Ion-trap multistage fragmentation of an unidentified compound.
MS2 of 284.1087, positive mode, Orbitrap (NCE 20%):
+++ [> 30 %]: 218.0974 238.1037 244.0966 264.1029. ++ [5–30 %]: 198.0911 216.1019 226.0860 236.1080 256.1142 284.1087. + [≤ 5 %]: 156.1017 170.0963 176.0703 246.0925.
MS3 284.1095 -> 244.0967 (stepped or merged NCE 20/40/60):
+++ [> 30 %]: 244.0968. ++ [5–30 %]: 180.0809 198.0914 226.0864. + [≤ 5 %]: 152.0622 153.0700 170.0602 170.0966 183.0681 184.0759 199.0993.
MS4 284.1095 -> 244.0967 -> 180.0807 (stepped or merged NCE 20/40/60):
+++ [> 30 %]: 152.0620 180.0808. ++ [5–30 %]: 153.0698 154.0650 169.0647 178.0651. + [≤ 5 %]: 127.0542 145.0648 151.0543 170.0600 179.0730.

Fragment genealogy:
C14H16F2NO3+ -(F2H2)-> C14H14NO3+
Adduct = [M+H]+
Formula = C14H15F2NO3
Smiles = CC(F)(F)C1(C(=O)Nc2cccc(CC(=O)O)c2)CC1
